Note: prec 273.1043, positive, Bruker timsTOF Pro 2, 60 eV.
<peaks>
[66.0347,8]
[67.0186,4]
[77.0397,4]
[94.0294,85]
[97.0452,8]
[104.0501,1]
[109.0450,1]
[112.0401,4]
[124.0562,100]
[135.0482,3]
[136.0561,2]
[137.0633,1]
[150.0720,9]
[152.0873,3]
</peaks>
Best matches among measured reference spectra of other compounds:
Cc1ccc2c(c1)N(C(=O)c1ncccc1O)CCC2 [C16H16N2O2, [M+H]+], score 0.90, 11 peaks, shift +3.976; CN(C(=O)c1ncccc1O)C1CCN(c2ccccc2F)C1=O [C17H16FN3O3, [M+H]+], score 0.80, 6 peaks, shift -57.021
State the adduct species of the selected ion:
[M+H]+
What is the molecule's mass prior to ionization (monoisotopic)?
272.0961
Predicted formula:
C15H13FN2O2
MS2 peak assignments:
150.0720 C9H9FN+; 135.0482 C8H6FN+; 124.0562 C7H7FN+; 97.0452 C6H6F+
Which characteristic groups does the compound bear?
amide; benzene ring; pyridine; aryl fluoride
Compound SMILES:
c1cnc(C(=O)N2CCCc3cc(F)ccc32)c(O)c1
